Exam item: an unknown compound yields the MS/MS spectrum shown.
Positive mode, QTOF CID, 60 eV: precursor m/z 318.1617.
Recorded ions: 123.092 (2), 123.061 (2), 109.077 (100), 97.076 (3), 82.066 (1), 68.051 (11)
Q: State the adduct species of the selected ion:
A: [M+H]+
Q: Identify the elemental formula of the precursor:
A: C17H21FN3O2+
Q: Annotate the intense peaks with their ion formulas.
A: 109.077 C6H9N2+, 68.051 C4H6N+
Q: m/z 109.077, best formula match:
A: C6H9N2+
Q: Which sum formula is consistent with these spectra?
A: C17H20FN3O2
Q: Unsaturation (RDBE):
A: 9
Q: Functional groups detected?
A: amide; benzene ring; pyrazole; aryl fluoride
Q: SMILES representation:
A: Fc1ccc2c(c1)CN(C(=O)CCc1c(C)n[nH]c1C)CCO2
Q: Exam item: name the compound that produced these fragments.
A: 3-(3,5-dimethyl-1H-pyrazol-4-yl)-1-(7-fluoro-2,3,4,5-tetrahydro-1,4-benzoxazepin-4-yl)propan-1-one
